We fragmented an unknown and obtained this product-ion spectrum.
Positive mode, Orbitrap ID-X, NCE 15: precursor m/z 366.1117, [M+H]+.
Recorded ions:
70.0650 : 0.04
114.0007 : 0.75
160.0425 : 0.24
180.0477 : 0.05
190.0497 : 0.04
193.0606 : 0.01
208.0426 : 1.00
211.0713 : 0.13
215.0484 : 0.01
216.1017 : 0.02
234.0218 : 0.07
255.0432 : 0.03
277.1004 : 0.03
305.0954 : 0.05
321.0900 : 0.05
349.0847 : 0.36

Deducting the [M+H]+ adduct from the precursor gives 366.1117 - 1.0073 = 365.1044 Da.
Q: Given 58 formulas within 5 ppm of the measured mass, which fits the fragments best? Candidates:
C14H21F2N3O2S2 +0.3 ppm, 99%
C16H19N3O5S -0.3 ppm, 100%
C15H25FNO2PS2 -1.1 ppm, 95%
C11H20ClN7O3S +2.0 ppm, 95%
C10H20N7O4PS +2.5 ppm, 97%
Result: C16H19N3O5S (-0.3 ppm, RDBE 9). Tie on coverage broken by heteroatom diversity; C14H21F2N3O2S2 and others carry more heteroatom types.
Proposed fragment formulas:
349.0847 C16H17N2O5S+, loss of ammonia (H3N)
211.0713 C9H11N2O4+, loss of C7H9NOS
208.0426 C10H10NO2S+, loss of C6H10N2O3
160.0425 C6H10NO2S+, loss of C10H10N2O3
114.0007 C4H4NOS+, loss of C12H16N2O4
Substructure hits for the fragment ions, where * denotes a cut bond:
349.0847 *C(C(=O)NC1C(=O)N2C1SC(C)(C)C2C(=O)O)c1ccc(O)cc1
160.0425 *C1SC(C)(C)C(C(=O)O)N1*
Which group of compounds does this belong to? Organoheterocyclic compounds > Lactams > Beta lactams
Name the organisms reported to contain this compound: Podophyllum peltatum, Arundo donax
Pretty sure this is amoxicillin, C16H19N3O5S, SMILES CC1(C)SC2C(NC(=O)C(N)c3ccc(O)cc3)C(=O)N2C1C(=O)O.
